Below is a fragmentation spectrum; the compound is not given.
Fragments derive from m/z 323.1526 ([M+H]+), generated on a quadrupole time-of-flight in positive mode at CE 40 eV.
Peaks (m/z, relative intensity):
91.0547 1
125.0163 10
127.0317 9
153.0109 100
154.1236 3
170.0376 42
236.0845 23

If [M+H]+ is correct, the neutral compound is 323.1526 - 1.0073 = 322.1453 Da.
Formula: C17H23ClN2O2, +1.6 ppm, RDBE 7 (one of 39 candidates at 10 ppm).
Interpretation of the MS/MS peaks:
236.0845 C13H15ClNO+, loss of C4H9NO
170.0376 C8H9ClNO+, loss of C9H15NO
154.1236 C9H16NO+, loss of C8H8ClNO
153.0109 C8H6ClO+, loss of C9H18N2O
127.0317 C7H8Cl+, loss of C10H16N2O2
125.0163 C7H6Cl+, loss of C10H18N2O2; chlorobenzyl
Substructures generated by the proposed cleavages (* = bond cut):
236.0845 *C1CCCC1NC(=O)c1ccc(Cl)cc1C
170.0376 *NC(=O)c1ccc(Cl)cc1C
154.1236 *C1CCCC1N1CCC(O)C1
153.0109 *C(=O)c1ccc(Cl)cc1C
Final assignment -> 4-chloro-N-[(1R,2S)-2-(3-hydroxypyrrolidin-1-yl)cyclopentyl]-2-methylbenzamide, C17H23ClN2O2, c1cc(C(=O)NC2CCCC2N2CCC(O)C2)c(C)cc1Cl
